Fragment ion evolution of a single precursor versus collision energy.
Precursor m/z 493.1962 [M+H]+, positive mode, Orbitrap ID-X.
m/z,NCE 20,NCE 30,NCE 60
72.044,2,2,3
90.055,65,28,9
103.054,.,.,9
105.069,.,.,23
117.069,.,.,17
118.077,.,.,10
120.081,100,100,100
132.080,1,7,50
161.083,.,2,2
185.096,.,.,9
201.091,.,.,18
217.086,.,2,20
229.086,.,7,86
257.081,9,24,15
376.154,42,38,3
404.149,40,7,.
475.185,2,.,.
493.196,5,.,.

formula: C27H28N2O7
smiles: Cc1cc(OCC(=O)NC(Cc2ccccc2)C(=O)NCCC(=O)O)c2c3c(c(=O)oc2c1)CCC3
name: EiM07-17368
